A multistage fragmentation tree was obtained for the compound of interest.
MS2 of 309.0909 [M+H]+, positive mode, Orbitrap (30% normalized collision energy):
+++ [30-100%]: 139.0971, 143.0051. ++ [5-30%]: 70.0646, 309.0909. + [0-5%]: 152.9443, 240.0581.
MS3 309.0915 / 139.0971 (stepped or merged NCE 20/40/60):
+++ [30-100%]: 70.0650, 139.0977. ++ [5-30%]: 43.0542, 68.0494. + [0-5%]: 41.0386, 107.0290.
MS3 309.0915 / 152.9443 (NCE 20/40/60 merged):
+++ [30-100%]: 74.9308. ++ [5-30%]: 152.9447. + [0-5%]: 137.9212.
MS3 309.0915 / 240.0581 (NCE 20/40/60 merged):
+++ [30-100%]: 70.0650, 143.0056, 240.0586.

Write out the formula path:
C14H15ClFN4O+, minus C8H4ClFO gives C6H11N4+
C14H15ClFN4O+, minus C2H3N3 gives C12H12ClFNO+
{"formula": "C14H14ClFN4O", "smiles": "O=C(Cc1c(F)cccc1Cl)N1CCC(n2nccn2)C1"}
